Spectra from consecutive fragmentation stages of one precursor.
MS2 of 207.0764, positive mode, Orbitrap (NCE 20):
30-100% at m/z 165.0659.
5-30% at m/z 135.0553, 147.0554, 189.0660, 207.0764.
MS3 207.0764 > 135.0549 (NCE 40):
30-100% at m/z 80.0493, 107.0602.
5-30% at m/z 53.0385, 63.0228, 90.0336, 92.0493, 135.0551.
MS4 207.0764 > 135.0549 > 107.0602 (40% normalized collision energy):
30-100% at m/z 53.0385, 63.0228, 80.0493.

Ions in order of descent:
C10H11N2O3+ -(C3H4O2)-> C7H7N2O+ -(CO)-> C6H7N2+
Ion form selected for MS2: [M+H]+
State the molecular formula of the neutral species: C10H10N2O3
Report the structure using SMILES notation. O=C1CCNc2ccc(C(=O)O)cc2N1
